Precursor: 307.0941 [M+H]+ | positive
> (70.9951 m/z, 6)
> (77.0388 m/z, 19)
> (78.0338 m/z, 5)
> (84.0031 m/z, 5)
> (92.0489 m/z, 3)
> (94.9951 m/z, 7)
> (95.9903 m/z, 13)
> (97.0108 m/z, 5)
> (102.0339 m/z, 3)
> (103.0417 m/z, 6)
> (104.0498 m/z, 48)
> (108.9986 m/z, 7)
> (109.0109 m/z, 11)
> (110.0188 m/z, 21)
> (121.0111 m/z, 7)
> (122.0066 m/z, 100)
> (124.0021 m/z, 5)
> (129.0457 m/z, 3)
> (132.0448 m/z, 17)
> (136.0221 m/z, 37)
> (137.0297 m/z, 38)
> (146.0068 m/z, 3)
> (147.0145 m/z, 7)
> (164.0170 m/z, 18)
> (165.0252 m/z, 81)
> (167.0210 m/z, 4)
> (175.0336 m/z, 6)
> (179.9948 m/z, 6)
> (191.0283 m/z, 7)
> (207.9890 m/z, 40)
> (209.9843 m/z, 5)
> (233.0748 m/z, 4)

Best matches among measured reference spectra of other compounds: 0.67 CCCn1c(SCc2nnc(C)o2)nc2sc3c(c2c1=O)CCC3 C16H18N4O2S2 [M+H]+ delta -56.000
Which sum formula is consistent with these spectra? C15H18N2OS2
Which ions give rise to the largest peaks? 233.0748 C12H13N2OS+; 207.9890 C9H6NOS2+; 191.0283 C9H7N2OS+; 175.0336 C9H7N2S+
Structure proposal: C=CCn1c(SC(C)C)nc2sc3c(c2c1=O)CCC3
Instrument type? Bruker timsTOF Pro 2
Which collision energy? 60 eV
CCS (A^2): 169.5
